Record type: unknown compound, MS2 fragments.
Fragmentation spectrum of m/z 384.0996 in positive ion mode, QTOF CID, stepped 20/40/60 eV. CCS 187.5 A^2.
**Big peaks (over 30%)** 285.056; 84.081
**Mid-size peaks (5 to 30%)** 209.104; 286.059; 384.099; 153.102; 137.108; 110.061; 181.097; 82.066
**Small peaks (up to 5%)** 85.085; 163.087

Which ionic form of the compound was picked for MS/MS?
[M+H]+
What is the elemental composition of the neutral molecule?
C16H19Cl2N5O2
What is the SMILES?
Cc1cc(Cl)c(NC(=O)N2CCCC(n3cc(CO)nn3)C2)cc1Cl
